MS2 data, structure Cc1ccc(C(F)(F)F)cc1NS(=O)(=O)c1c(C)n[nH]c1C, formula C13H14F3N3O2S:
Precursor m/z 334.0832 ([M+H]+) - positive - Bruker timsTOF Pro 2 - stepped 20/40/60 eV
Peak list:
mz,intensity,formula
95.061,31,C5H7N2+
96.068,92,C5H8N2+
106.066,19,C7H8N+
127.036,22,C7H5F2+
154.047,12,
155.055,19,
159.023,21,
174.053,11,C8H7F3N+
175.061,30,
250.116,7,
314.078,82,C13H14F2N3O2S+
334.084,100,C13H15F3N3O2S+
Ion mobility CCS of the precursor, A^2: 168.8
